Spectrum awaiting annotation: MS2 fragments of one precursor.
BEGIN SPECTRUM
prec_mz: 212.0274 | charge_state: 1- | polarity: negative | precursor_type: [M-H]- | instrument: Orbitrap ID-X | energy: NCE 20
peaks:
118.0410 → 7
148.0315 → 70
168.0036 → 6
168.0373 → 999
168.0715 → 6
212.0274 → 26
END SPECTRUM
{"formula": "C8H5F2N3O2", "smiles": "O=C(O)c1ccc2nnc(C(F)F)n2c1"}
